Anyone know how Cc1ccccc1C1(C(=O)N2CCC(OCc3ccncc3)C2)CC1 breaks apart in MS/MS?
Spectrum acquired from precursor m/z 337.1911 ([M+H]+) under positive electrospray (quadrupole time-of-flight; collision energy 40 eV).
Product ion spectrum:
91.055|0.207;92.051|0.078;109.053|0.024;115.054|0.026;116.062|0.060;129.070|0.069;131.086|1.000;200.144|0.036;309.197|0.104
CCS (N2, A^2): 175.7
